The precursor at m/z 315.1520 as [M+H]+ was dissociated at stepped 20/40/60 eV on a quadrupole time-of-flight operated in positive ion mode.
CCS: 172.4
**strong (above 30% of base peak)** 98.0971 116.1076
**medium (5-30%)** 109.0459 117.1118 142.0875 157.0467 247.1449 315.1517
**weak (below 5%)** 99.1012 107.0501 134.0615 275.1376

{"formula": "C15H20F2N2O3", "name": "N-{[3-(difluoromethoxy)phenyl]methyl}-2,6-dimethylmorpholine-4-carboxamide", "smiles": "CC1CN(C(=O)NCc2cccc(OC(F)F)c2)CC(C)O1"}
